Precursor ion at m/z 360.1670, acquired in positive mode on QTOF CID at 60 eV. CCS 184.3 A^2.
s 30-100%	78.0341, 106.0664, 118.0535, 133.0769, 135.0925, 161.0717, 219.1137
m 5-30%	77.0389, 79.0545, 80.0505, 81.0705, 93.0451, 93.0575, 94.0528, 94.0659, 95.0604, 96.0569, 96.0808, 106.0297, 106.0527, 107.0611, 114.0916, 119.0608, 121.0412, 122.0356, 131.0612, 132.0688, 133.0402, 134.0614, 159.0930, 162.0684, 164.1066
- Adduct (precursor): [M+H]+
- Suggest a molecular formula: C17H21N5O4
- Inferred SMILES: CC1CN(c2ccc(C(=O)Nc3ccn(CC(=O)O)n3)cn2)CC(C)O1
